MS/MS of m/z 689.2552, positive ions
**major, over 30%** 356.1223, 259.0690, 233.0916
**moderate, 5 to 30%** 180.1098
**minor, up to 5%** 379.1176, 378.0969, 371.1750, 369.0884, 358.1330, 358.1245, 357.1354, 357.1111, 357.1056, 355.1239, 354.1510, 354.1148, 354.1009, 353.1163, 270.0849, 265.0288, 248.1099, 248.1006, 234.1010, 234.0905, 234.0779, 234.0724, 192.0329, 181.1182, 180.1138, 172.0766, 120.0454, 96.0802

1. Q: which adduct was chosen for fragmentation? [2M+Na]+
2. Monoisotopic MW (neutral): 333.1325
3. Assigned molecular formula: C16H19N3O5
4. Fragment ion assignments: 356.1223 C16H19N3NaO5+, 259.0690 C11H12N2NaO4+, 120.0454 C7H6NO+
5. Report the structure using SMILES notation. O=C(CN1C(=O)C2CCCCC2C1=O)NC(=O)NCc1ccco1
6. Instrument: Bruker timsTOF Pro 2
7. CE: 60 eV
8. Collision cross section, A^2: 251.2
